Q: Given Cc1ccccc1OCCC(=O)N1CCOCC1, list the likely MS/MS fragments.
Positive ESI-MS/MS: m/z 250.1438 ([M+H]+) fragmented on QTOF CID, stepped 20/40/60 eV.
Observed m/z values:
Mass: 70.0303; 88.0770; 91.0554; 114.0561; 114.0927; 121.0656; 142.0873; 163.0764; 250.1446
I(rel): 7; 28; 13; 31; 7; 9; 100; 16; 27
ann: C3H4NO+; C4H10NO+; C7H7+; C5H8NO2+; C6H12NO+; C8H9O+; C7H12NO2+; C10H11O2+; C14H20NO3+
Ion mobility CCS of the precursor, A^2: 159.5
